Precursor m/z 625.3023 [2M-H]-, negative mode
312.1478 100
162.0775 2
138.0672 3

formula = C16H19N5O2
fragments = 312.1478 C16H18N5O2-, 138.0672 C6H8N3O-
smiles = O=C(NCC1CCOC1c1ncn[nH]1)c1cccnc1C1CC1
instrument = Bruker timsTOF Pro 2
collision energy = stepped 20/40/60 eV
ccs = 247.7
